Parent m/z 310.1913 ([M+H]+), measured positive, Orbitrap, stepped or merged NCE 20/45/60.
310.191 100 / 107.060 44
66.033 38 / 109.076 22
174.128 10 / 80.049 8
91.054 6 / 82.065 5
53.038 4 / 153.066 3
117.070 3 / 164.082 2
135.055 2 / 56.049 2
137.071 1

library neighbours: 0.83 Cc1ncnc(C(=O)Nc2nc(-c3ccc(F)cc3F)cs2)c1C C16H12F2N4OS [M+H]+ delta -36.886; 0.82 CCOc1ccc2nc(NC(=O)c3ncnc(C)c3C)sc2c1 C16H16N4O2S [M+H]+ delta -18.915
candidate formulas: C19H23N3O (-0.3 ppm), C9H21F2N9O (+1.0 ppm), C12H20FN9 (+4.7 ppm); 7 CHNOPSFCl formulas within 5 ppm
formula: C19H23N3O
precursor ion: C19H24N3O+
groups: amide, benzene ring, piperidine, pyrimidine
smiles: Cc1ncnc(C(=O)N2CCC(Cc3ccccc3)CC2)c1C
